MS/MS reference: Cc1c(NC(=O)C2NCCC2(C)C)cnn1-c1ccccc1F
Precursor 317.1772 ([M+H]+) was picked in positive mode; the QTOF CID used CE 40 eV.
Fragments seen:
82.0654:52 83.0730:59 96.0811:39 98.0967:999 148.0563:25 175.0674:163 192.0937:107
Ion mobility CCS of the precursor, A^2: 183.9
